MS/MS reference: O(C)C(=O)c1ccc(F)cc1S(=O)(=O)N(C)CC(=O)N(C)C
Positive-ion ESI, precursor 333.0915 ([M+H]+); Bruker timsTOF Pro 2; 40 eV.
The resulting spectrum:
# Tall [30-100%]
153.0351 [C8H6FO2+]	216.9973 [C8H6FO4S+]	230.0286 [C9H9FNO3S+]
# Medium [5-30%]
95.0294 [C6H4F+]	97.0451 [C6H6F+]	110.0168 [C6H3FO+]	123.0246 [C7H4FO+]	138.0117 [C7H3FO2+]	139.0191 [C7H4FO2+]	186.9867 [C7H4FO3S+]	202.9816 [C7H4FO4S+]	286.0419 [C11H11FN2O4S+]
